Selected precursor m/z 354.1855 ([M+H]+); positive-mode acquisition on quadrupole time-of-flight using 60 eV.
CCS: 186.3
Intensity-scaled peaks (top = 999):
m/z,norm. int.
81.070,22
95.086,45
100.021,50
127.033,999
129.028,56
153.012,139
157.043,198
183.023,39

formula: C17H27N3O3S
smiles: CC1CC(C)(C)CC(CO)(NC(=O)Nc2nc3c(s2)COCC3)C1
